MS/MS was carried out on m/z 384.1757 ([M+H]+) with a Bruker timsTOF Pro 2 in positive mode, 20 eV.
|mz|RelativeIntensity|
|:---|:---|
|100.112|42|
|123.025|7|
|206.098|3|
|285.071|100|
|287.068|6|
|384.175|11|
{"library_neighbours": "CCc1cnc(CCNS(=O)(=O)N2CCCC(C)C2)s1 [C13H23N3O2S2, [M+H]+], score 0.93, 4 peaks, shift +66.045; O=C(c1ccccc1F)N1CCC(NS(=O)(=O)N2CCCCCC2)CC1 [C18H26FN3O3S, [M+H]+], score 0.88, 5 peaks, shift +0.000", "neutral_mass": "383.1679", "formula": "C18H26FN3O3S", "precursor_ion": "C18H27FN3O3S+", "fragments": "285.071 C12H14FN2O3S+, 206.098 C12H13FNO+, 123.025 C7H4FO+, 100.112 C6H14N+", "groups": "amide, sulfonamide, benzene ring, piperidine, aryl fluoride", "smiles": "CC1CCCCN1S(=O)(=O)NC1CCN(C(=O)c2ccccc2F)CC1"}
